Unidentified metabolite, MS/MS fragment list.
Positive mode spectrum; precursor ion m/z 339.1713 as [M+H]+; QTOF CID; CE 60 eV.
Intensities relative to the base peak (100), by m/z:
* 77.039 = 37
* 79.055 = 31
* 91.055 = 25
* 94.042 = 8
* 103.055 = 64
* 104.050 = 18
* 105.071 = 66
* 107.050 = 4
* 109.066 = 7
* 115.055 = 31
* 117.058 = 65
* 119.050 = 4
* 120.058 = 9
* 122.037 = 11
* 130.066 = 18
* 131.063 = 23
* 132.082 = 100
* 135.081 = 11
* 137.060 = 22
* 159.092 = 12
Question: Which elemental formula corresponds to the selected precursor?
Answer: C20H23N2O3+
Question: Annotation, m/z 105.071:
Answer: C8H9+
Question: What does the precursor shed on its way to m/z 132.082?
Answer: C11H13NO3
Question: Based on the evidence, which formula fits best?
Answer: C20H22N2O3
Question: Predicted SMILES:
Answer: COc1cccc2c1OCC(NC(=O)c1ccc3c(n1)CCCC3)C2
Question: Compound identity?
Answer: N-(8-methoxy-3,4-dihydro-2H-1-benzopyran-3-yl)-5,6,7,8-tetrahydroquinoline-2-carboxamide
